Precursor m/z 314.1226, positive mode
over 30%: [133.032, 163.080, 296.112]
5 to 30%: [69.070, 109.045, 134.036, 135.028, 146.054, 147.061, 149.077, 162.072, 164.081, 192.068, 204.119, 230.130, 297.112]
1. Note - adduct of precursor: [M+H]+
2. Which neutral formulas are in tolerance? C15H20FNO3S (+1.7 ppm), C10H24ClN5S2 (-2.7 ppm), C18H19NO2S (+5.3 ppm), C10H15N7O5 (+5.9 ppm), C10H23N3O4S2 (+7.4 ppm); 38 CHNOPSFCl formulas within 10 ppm
3. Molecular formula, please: C15H20FNO3S
4. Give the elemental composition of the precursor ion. C15H21FNO3S+
5. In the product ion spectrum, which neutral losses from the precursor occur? H2O (water) to 296.112
6. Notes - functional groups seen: sulfone, alcohol, tertiary amine, benzene ring, pyrrolidine, aryl fluoride
7. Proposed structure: O=S1(=O)CCC(CN2CC(O)CC2c2ccc(F)cc2)C1
8. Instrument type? Bruker timsTOF Pro 2
9. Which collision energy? 40 eV
10. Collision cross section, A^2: 166.4
